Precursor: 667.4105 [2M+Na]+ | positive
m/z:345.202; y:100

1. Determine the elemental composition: C15H26N6O2
2. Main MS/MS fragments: 345.202 C15H26N6NaO2+
3. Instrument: Bruker timsTOF Pro 2
4. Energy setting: 20 eV
